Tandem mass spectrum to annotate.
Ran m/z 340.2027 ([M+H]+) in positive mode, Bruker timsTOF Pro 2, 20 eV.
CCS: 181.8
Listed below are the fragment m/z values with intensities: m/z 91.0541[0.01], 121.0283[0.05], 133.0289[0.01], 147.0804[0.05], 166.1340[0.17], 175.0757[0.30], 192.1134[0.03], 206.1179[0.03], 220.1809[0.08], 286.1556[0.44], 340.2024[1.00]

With [M+H]+ as the ion type, we get M = 340.2027 - 1.0073 = 339.1954.
Mass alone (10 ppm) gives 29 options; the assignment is C20H25N3O2, error +2.2 ppm, RDBE 10.
Annotated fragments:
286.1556 C16H20N3O2+, loss of C4H6
175.0757 C11H11O2+, loss of C9H15N3
166.1340 C9H16N3+, loss of C11H10O2
147.0804 C10H11O+, loss of C10H15N3O
121.0283 C7H5O2+, loss of C13H21N3
Taken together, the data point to 1-(2-cyclobutoxybenzoyl)-3-(5-methyl-1H-pyrazol-3-yl)piperidine (C20H25N3O2; Cc1cc(C2CCCN(C(=O)c3ccccc3OC3CCC3)C2)n[nH]1).
